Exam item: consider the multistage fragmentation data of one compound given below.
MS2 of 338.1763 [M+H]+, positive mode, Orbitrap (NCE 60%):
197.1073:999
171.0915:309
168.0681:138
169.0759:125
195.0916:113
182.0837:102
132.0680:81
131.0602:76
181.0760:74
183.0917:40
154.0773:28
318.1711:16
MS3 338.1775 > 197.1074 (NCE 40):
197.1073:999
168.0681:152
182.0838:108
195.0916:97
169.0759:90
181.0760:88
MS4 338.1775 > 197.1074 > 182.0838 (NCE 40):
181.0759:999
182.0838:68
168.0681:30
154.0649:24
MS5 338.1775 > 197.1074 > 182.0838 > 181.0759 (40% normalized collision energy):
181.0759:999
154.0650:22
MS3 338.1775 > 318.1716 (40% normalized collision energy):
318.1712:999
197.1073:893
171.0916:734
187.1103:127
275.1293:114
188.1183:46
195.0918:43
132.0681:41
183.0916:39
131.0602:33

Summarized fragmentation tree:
C19H21FN5+ -(C6H8FN3)-> C13H13N2+ -(CH3)-> C12H10N2+ -(H)-> C12H9N2+
C19H21FN5+ -(FH)-> C19H20N5+
FORMULA: C19H20FN5
SMILES: CCc1ncnc(N2CCC(c3ccc4cccnc4n3)CC2)c1F
